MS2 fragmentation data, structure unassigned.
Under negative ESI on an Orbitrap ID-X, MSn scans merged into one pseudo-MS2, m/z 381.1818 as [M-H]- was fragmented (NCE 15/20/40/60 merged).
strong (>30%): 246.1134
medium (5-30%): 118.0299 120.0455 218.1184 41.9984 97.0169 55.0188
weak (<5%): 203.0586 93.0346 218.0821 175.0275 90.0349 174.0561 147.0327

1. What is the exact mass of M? 382.1893
2. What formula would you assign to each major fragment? 246.1134 C14H16NO3-, 120.0455 C7H6NO-, 118.0299 C7H4NO-
3. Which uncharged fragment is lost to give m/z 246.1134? C8H9NO
4. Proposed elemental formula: C22H26N2O4
5. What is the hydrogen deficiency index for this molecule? 11
6. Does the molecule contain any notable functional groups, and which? amide; lactam; methoxy; benzene ring
7. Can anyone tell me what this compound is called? 1-(4-methoxyphenyl)-5-oxo-N-[(4-propoxyphenyl)methyl]pyrrolidine-3-carboxamide
8. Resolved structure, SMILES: c1(N2CC(C(=O)NCc3ccc(OCCC)cc3)CC2=O)ccc(OC)cc1
